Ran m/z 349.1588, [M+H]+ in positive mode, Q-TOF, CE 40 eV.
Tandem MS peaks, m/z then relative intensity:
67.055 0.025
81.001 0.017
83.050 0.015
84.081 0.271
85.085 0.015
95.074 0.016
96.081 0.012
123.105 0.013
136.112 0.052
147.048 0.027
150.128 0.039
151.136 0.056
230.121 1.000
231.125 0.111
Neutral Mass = 348.1508
Precursor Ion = C18H25N2O3S+
Fragments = 230.121 C11H20NO2S+; 151.136 C10H17N+; 84.081 C5H10N+
Diagnostic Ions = 84.081 = tetrahydropyridinium (piperidine type)
Formula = C18H24N2O3S
Rdbe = 8
Groups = tertiary amine; benzene ring; piperidine
Name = 2-(1-{[1-(methanesulfonylmethyl)cyclopropyl]methyl}piperidin-2-yl)-1,3-benzoxazole
Smiles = CS(=O)(=O)CC1(CN2CCCCC2c2nc3ccccc3o2)CC1
